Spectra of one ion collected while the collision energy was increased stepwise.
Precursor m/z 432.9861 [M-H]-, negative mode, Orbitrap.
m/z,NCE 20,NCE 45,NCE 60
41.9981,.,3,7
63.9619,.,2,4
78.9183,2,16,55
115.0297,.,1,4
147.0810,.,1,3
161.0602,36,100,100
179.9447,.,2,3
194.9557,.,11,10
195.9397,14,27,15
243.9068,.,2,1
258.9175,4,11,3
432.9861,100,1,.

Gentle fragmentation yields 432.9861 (C18H14BrN2O4S-) as the main ion, while stronger fragmentation makes 161.0602 (C10H9O2-) the main ion.
Q: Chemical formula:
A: C18H15BrN2O4S
Q: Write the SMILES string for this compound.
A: c1c(Br)cc(S(=O)(=O)NC(=O)C2COc3cc(C)c(C)cc32)cc1C#N
